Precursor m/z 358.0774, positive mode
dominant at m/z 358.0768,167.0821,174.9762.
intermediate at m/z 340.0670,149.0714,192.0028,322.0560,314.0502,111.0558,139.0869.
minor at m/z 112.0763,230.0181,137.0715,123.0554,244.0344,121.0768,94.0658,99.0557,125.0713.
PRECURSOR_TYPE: [M+H]+
Candidate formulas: C15H14ClF2N3O3 (+2.7 ppm), C13H16FN5O2S2 (-7.9 ppm), C14H11F4N5S (+8.4 ppm), C13H13F6N3S (-9.3 ppm), C20H12N3O2P (+9.6 ppm); 121 CHNOPSFCl formulas within 10 ppm
Assigned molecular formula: C15H14ClF2N3O3
Which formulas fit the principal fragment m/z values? 340.0670 C15H13ClF2N3O2+; 174.9762 C7H2ClF2O+; 149.0714 C8H9N2O+
Rings/DBs: 9
In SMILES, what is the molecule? C(=O)(NC1COCC1Oc1cnn(C)c1)c1ccc(F)c(Cl)c1F
Annotated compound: 3-chloro-2,4-difluoro-N-[(3S,4S)-4-[(1-methyl-1H-pyrazol-4-yl)oxy]oxolan-3-yl]benzamide
Which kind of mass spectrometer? Bruker timsTOF Pro 2
Which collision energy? 20 eV
CCS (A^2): 177.7
